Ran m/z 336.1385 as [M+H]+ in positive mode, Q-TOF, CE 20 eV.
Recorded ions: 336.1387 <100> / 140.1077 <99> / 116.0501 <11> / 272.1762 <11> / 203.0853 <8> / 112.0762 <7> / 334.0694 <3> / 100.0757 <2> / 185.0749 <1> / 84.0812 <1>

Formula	C16H21N3O3S
Smiles	N#Cc1cccc(CS(=O)(=O)NCCCN2CCCCC2=O)c1
Name	1-(3-cyanophenyl)-N-[3-(2-oxopiperidin-1-yl)propyl]methanesulfonamide
